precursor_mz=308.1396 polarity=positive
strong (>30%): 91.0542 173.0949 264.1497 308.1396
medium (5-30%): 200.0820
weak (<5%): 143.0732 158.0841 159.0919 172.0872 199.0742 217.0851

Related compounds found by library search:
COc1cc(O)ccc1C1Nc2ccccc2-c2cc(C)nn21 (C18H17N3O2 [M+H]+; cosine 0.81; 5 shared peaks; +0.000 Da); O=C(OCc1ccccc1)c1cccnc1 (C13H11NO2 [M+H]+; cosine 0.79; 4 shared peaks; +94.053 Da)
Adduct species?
[M+H]+
Identify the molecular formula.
C18H17N3O2
Q: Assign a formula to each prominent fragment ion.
264.1497 C17H18N3+; 200.0820 C11H10N3O+; 173.0949 C10H11N3+; 172.0872 C10H10N3+; 143.0732 C10H9N+; 91.0542 C7H7+
Which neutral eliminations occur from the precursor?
CO2 (carbon dioxide) to 264.1497
What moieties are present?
carbamate, benzene ring, pyridine
Molecular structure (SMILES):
Cc1cc(NNC(=O)OCc2ccccc2)c2ccccc2n1
Which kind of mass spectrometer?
Orbitrap ID-X
Which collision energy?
30% (normalized)
